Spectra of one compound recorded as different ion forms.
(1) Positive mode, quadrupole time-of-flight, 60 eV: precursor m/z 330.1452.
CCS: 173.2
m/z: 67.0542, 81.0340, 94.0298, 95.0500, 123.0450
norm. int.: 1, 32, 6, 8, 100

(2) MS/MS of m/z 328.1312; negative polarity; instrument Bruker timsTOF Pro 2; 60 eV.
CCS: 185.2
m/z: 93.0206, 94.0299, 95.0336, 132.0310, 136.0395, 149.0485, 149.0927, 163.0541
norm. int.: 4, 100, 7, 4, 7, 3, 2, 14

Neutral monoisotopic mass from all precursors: 329.1379 from 330.1452 as [M+H]+, 329.1385 from 328.1312 as [M-H]-.
Formula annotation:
C17H19N3O4
Label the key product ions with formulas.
from the [M+H]+ precursor, 123.0450 C7H7O2+, 95.0500 C6H7O+, 94.0298 C5H4NO+, 81.0340 C5H5O+
Structure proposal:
Cc1cc(C(=O)N2CCN(C(=O)c3ncccc3O)CC2)c(C)o1
Proposed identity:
2-[4-(2,5-dimethylfuran-3-carbonyl)piperazine-1-carbonyl]pyridin-3-ol
